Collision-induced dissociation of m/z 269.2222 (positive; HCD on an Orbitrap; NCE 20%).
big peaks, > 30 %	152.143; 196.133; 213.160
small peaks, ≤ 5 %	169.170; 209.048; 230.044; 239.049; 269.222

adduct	[M+H]+
formula	C15H28N2O2
fragments	213.160 C11H21N2O2+; 196.133 C11H18NO2+; 152.143 C10H18N+
rdbe	3
smiles	C1CCCC2(CCN(C(=O)OC(C)(C)C)CC2)C1N
